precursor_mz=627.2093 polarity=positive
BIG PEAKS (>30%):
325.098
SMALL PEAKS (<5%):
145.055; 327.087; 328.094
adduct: [2M+Na]+
formula: C16H18N2O2S
instrument: Bruker timsTOF Pro 2
collision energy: 20/40/60 eV combined
ccs: 236.8
